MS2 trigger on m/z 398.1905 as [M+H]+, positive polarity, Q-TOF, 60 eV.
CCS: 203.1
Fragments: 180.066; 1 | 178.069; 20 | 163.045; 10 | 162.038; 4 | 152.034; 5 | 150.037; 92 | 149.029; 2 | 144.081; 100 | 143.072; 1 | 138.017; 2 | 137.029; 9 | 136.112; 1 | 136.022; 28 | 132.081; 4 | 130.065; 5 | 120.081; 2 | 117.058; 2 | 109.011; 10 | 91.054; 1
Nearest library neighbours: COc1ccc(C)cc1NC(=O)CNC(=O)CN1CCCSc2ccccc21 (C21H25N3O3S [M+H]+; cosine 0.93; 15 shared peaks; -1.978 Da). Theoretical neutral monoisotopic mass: 397.1824. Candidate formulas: C30H23N (+0.4 ppm), C22H27N3O2S (+2.1 ppm), C17H33FNO4PS (-5.0 ppm), C18H23N9S (+8.8 ppm); 85 CHNOPSFCl formulas within 10 ppm. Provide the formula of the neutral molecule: C22H27N3O2S. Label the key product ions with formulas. 150.037 C8H8NS+; 144.081 C10H10N+; 136.022 C7H6NS+. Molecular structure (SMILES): Cc1cc(C)c(NC(=O)CNC(=O)CN2CCCSc3ccccc32)c(C)c1. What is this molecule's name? 2-(2,3,4,5-tetrahydro-1,5-benzothiazepin-5-yl)-N-{[(2,4,6-trimethylphenyl)carbamoyl]methyl}acetamide.
